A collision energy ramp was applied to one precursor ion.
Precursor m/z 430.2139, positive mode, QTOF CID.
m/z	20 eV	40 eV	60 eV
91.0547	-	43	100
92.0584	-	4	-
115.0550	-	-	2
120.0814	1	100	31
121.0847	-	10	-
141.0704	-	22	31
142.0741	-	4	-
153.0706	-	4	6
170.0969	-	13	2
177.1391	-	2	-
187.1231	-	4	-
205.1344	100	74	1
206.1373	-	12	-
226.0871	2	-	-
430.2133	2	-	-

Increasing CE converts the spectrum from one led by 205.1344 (C12H17N2O+) to one led by 91.0547 (C7H7+).
{"adduct": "[M+H]+", "fragments": "205.1344 C12H17N2O+, 170.0969 C12H12N+, 141.0704 C11H9+, 120.0814 C8H10N+, 91.0547 C7H7+", "formula": "C26H27N3O3", "smiles": "CN(C(=O)CNC(=O)Cc1cccc2ccccc12)C1CCN(Cc2ccccc2)C1=O", "name": "N-(1-benzyl-2-oxopyrrolidin-3-yl)-N-methyl-2-[2-(naphthalen-1-yl)acetamido]acetamide"}
